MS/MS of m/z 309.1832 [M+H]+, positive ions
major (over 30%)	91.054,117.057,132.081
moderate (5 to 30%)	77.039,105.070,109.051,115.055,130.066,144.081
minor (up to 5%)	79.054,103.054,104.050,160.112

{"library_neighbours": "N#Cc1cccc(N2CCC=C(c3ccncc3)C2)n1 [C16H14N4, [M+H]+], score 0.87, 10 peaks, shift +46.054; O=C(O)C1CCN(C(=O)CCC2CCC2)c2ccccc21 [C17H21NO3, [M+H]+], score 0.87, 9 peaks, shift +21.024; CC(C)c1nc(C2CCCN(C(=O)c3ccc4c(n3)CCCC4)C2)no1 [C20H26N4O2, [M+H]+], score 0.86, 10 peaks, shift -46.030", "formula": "C17H20N6", "name": "5-methyl-N-[2-(1,2,3,4-tetrahydroquinolin-1-yl)ethyl]-[1,2,4]triazolo[1,5-a]pyrimidin-7-amine", "smiles": "Cc1cc(NCCN2CCCc3ccccc32)n2ncnc2n1", "instrument": "Bruker timsTOF Pro 2", "collision_energy": "60 eV", "ccs": "167.1"}
